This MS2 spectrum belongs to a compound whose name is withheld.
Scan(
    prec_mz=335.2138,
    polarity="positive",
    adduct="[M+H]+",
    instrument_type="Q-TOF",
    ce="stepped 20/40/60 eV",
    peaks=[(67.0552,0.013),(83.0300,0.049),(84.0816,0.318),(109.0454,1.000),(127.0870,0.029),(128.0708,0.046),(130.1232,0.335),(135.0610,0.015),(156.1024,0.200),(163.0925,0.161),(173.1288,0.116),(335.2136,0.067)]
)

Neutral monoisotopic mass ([M+H]+): 335.2138 - 1.0073 = 334.2065 Da
Even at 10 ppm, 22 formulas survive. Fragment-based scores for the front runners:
C12H27FN8S +0.5 ppm, 69%
C19H27FN2O2 +2.6 ppm, 99%
C12H24F2N8O +7.2 ppm, 76%
Fragment-based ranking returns C19H27FN2O2; error = +2.6 ppm, RDBE = 7.
Going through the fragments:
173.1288 C8H17N2O2+, loss of C11H11F
163.0925 C11H12F+, loss of C8H16N2O2
156.1024 C8H14NO2+, loss of C11H14FN
130.1232 C7H16NO+, loss of C12H12FNO
128.0708 C6H10NO2+, loss of C13H18FN
109.0454 C7H6F+, loss of C12H22N2O2; fluorobenzyl
84.0816 C5H10N+, loss of C14H18FNO2; tetrahydropyridinium (piperidine type)
For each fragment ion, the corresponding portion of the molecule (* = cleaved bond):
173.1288 *NC(=O)N1CCC(OCC)CC1
163.0925 *C(c1ccc(F)cc1)C1CCC1
156.1024 *C(=O)N1CCC(OCC)CC1
130.1232 *N1CCC(OCC)CC1
These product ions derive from CCOC1CCN(C(=O)NC(c2ccc(F)cc2)C2CCC2)CC1, molecular formula C19H27FN2O2.
